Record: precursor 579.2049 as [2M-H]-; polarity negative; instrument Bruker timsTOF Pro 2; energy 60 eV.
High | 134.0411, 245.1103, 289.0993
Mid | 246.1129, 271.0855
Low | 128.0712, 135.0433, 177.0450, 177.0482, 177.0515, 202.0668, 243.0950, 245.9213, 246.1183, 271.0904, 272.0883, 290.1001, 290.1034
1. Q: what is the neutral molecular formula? C15H15FN2O3
2. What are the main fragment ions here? 289.0993 C15H14FN2O3-, 134.0411 C8H5FN-
3. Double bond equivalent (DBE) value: 9
4. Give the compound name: 1-(5-fluoro-1H-indole-2-carbonyl)piperidine-4-carboxylic acid
5. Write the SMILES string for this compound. O=C(O)C1CCN(C(=O)c2cc3cc(F)ccc3[nH]2)CC1
